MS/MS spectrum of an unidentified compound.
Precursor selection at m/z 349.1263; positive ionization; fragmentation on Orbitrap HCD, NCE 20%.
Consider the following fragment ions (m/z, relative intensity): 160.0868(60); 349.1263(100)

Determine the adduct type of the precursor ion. [M+H]+. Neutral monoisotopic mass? 348.1198. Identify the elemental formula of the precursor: C17H16F3N4O+. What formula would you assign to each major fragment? 160.0868 C9H10N3+. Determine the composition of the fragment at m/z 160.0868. C9H10N3+. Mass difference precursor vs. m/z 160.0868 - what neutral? C8H6F3NO. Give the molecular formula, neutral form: C17H15F3N4O. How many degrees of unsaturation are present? 11. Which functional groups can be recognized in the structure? amide, benzene ring, pyridine, imidazole, trifluoromethyl. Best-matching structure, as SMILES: Cn1c(CCNC(=O)c2ccc(C(F)(F)F)cc2)nc2cccnc21. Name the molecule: N-(2-{3-METHYL-3H-IMIDAZO[4,5-B]PYRIDIN-2-YL}ETHYL)-4-(TRIFLUOROMETHYL)BENZAMIDE.
